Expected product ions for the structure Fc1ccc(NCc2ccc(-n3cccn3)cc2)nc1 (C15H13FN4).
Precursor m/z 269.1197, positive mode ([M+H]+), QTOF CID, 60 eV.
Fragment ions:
# tall
130.066	103.055	128.063	90.047	77.040 [C6H5+]	89.040 [C7H5+]	157.077 [C10H9N2+]	127.055
Ion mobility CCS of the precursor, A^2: 162.7
